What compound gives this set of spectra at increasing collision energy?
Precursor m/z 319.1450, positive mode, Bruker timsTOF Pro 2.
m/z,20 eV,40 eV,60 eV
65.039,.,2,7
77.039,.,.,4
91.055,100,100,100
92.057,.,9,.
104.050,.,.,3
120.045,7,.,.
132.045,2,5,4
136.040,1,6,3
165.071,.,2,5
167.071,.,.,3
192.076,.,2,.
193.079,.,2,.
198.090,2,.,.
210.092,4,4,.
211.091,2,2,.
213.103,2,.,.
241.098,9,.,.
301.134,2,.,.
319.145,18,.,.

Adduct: [M+H]+
Formula: C20H18N2O2
Smiles: O=C(Nc1ccccc1Cc1ccccc1)c1cc(C2CC2)on1
